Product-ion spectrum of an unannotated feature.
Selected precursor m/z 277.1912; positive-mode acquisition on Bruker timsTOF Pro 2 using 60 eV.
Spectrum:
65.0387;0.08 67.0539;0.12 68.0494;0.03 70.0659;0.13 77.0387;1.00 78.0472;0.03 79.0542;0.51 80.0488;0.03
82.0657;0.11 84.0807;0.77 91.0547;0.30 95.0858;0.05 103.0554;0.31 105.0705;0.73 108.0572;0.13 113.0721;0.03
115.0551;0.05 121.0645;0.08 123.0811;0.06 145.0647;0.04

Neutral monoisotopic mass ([M+H]+): 277.1912 - 1.0073 = 276.1839 Da
How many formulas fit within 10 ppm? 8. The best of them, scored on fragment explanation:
C16H24N2O2 +0.5 ppm, 100%
C9H24N8S -2.0 ppm, 42%
C13H25FN2O3 -3.6 ppm, 34%
C9H21FN8O +6.1 ppm, 54%
C14H23F3N2 +9.4 ppm, 40%
Fragment-based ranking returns C16H24N2O2; error = +0.5 ppm, RDBE = 6.
Observed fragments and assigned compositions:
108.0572 C7H8O+, loss of C9H17N2O
105.0705 C8H9+, loss of C8H16N2O2
103.0554 C8H7+, loss of C8H18N2O2
91.0547 C7H7+, loss of C9H18N2O2
84.0807 C5H10N+, loss of C11H15NO2; tetrahydropyridinium (piperidine type)
79.0542 C6H7+, loss of C10H18N2O2
77.0387 C6H5+, loss of C10H20N2O2; phenyl
Proposed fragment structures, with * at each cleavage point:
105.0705 *c1cc(C)ccc1C
103.0554 *c1cc(C)ccc1C
84.0807 *C1CCN(*)CC1
Pretty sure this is CCNC(=O)N1CCC(Oc2cc(C)ccc2C)CC1 - formula checks out as C16H24N2O2.
